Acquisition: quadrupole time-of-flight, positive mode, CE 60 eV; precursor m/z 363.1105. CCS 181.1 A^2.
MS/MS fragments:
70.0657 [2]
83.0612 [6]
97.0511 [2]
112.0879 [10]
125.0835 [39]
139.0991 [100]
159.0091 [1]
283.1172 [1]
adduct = [M+H]+
formula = C14H17F3N4O2S
smiles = FC(F)(F)c1ccc(S(=O)(=O)Nc2nc(C(C)C)nn2C)c(C)c1
